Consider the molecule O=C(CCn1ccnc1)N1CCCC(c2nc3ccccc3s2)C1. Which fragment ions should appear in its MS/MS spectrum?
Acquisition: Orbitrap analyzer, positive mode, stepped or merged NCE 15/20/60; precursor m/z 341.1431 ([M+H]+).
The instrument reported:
```text
148.022 [136] [C8H6NS+]
174.037 [99] [C10H8NS+]
187.045 [200] [C11H9NS+]
190.069 [120] [C11H12NS+]
200.053 [106] [C12H10NS+]
202.069 [633] [C12H12NS+]
273.106 [610] [C15H17N2OS+]
341.143 [1000] [C18H21N4OS+]
```
